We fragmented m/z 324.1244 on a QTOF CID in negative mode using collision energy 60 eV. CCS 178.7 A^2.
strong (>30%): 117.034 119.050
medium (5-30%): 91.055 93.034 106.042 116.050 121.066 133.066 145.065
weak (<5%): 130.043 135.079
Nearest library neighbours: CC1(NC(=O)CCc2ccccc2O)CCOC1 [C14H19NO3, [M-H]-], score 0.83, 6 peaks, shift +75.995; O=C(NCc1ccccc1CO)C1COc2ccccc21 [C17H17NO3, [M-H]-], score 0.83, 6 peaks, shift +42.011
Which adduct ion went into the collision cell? [M-H]-
MolecularFormula: C19H19NO4
Best-matching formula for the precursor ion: C19H18NO4-
Predicted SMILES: CC(NC(=O)Cc1cccc(C(=O)O)c1)C1COc2ccccc21
